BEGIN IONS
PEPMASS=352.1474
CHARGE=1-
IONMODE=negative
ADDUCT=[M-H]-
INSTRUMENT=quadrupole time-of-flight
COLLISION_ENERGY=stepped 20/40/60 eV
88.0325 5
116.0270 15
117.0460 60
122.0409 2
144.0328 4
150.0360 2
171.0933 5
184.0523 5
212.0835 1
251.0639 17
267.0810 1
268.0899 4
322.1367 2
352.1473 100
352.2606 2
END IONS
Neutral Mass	353.1540
Candidate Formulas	C13H25F5NO2P (+1.0 ppm), C20H20FN3O2 (+2.0 ppm), C10H18F3N9O2 (+3.2 ppm); 55 CHNOPSFCl formulas within 10 ppm
Formula	C20H20FN3O2
Fragments	268.0899 C15H11FN3O-, 251.0639 C15H8FN2O-, 144.0328 C8H4N2O-, 117.0460 C7H5N2-
Smiles	C(c1cccc(F)c1)N(CC1CCCO1)C(=O)c1n[nH]c2ccccc12
Name	N-[(3-fluorophenyl)methyl]-N-[(oxolan-2-yl)methyl]-1H-indazole-3-carboxamide
